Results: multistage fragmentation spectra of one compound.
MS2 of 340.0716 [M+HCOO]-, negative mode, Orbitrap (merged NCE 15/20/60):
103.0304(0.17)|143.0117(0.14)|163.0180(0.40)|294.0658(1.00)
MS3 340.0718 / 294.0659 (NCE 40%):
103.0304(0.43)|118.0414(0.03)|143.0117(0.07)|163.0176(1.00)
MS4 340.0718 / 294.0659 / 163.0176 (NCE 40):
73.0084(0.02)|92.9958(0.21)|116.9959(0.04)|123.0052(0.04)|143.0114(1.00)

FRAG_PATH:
C15H10F4N3O2-, minus CH2O2 gives C14H8F4N3-, minus C7H5N3 gives C7H3F4-
Formula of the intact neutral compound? C14H9F4N3
Enter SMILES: N#Cc1ccc(NCc2cc(F)cc(C(F)(F)F)c2)cn1
Compound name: 5-({[3-fluoro-5-(trifluoromethyl)phenyl]methyl}amino)pyridine-2-carbonitrile
